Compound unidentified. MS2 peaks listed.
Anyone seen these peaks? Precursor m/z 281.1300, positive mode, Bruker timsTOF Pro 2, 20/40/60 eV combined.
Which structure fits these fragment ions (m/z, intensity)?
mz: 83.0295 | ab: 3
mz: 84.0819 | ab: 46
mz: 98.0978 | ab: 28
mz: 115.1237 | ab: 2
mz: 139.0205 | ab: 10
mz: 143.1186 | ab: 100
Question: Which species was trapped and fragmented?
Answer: [M+H]+
Question: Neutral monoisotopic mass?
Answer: 280.1223
Question: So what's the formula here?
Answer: C14H17FN2O3
Question: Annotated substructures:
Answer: amide; lactam; phenol; benzene ring; aryl fluoride
Question: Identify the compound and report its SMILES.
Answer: CN(C(=O)c1c(O)cccc1F)C1CCCCNC1=O
Question: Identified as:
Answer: 2-fluoro-6-hydroxy-N-methyl-N-(2-oxoazepan-3-yl)benzamide
